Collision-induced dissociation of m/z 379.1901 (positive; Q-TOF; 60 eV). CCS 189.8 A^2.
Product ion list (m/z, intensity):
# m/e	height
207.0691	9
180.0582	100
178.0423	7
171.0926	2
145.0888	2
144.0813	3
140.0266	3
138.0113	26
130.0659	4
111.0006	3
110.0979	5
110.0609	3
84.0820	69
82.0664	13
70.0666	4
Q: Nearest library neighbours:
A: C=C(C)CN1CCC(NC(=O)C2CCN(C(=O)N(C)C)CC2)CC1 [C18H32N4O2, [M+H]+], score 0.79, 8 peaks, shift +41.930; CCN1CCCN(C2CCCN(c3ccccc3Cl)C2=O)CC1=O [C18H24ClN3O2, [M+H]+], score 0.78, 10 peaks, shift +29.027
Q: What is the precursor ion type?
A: [M+H]+
Q: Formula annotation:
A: C19H27ClN4O2
Q: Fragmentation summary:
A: 207.0691 C11H12ClN2+; 180.0582 C10H11ClN+; 138.0113 C7H5ClN+; 84.0820 C5H10N+; 82.0664 C5H8N+
Q: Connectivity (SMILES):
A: CCNC(=O)N1CCC(NC2CCCN(c3ccccc3Cl)C2=O)CC1
